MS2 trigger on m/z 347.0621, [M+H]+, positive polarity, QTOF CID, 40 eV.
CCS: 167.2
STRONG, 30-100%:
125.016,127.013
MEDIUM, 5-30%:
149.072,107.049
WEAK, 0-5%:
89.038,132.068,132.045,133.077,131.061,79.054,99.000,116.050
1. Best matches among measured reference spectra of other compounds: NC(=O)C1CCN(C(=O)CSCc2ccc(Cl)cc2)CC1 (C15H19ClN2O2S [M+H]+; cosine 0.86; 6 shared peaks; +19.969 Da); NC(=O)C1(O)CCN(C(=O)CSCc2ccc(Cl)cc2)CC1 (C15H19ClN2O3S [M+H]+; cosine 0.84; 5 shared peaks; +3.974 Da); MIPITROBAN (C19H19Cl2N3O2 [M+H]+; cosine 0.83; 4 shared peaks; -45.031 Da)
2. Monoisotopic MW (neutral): 346.0543
3. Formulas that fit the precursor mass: C17H15ClN2O2S (+1.6 ppm), C15H11F5N2S (-4.3 ppm), C12H15N2O8P (-5.1 ppm), C12H15ClF4N2OS (+5.3 ppm), C10H18O11S (-6.2 ppm); 121 CHNOPSFCl formulas within 10 ppm
4. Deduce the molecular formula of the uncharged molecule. C17H15ClN2O2S
5. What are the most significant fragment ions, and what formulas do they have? 133.077 C8H9N2+, 132.068 C8H8N2+, 125.016 C7H6Cl+, 89.038 C7H5+
6. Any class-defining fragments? 125.016 = chlorobenzyl
7. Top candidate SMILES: Cc1ccccc1-c1noc(CS(=O)Cc2cccc(Cl)c2)n1
8. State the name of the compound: 5-{[(3-chlorophenyl)methanesulfinyl]methyl}-3-(2-methylphenyl)-1,2,4-oxadiazole
